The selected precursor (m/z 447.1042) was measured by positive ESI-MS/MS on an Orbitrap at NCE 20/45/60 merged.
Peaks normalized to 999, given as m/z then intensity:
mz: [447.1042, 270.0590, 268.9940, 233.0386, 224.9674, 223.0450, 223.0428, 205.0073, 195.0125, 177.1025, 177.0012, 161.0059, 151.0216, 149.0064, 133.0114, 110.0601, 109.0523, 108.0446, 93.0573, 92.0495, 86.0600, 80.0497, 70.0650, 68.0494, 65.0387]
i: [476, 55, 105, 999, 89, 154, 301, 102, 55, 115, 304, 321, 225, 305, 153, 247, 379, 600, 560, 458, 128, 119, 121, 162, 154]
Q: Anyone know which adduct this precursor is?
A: [M+H]+
Q: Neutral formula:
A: C21H22N2O5S2
Q: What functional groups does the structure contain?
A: ester; sulfonamide; benzene ring; pyridine; pyrrolidine; thiophene
Q: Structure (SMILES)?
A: CCOC(=O)c1cc2cc(S(=O)(=O)N3CCC(OCc4ccncc4)C3)ccc2s1
